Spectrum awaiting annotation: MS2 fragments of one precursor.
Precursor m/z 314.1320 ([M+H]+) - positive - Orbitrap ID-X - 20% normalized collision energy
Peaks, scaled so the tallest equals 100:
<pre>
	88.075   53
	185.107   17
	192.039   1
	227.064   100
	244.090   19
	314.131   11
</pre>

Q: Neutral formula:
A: C17H19N3OS
Q: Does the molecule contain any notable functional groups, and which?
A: amide; aniline nitrogen; benzene ring
Q: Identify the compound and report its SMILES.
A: CC(C)C(=O)NC(=S)Nc1ccc(Nc2ccccc2)cc1
